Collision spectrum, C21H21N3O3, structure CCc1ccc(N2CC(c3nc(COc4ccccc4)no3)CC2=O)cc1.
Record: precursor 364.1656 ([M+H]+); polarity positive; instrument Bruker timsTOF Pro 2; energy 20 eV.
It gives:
**> 30 %** 364.165; 134.097; 203.082; 231.077; 188.108
**5–30 %** 149.072; 107.050; 270.124; 216.102; 132.045; 214.087
**≤ 5 %** 160.076; 146.061; 150.056; 243.077
CCS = 185.5
